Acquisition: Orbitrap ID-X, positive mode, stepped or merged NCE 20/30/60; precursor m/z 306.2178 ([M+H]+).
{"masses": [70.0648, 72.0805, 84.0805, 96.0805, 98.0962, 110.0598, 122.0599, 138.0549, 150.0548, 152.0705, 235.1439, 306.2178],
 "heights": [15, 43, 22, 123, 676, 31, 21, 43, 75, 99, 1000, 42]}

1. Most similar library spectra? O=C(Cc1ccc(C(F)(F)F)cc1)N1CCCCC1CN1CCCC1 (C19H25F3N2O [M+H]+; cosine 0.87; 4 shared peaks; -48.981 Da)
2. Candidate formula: C17H27N3O2
3. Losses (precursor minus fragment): C4H9N (pyrrolidine) to 235.1439
4. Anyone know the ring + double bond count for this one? 6
5. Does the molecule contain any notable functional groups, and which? tertiary amine, pyridine, piperidine, pyrrolidine
6. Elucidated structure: Cn1c(CN2CCCCC2)cc(=O)c(O)c1CN1CCCC1
